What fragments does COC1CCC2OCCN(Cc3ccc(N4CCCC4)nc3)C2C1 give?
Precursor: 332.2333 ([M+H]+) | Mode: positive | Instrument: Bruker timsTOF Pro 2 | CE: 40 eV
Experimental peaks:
TALL (>30%): 163.1237 [C10H15N2+]. MEDIUM (5-30%): 149.1077 [C9H13N2+]; 161.1078 [C10H13N2+]. SHORT (<5%): 94.0655 [C6H8N+]; 134.0968 [C9H12N+]; 138.0913 [C8H12NO+]; 332.2329 [C19H30N3O2+].
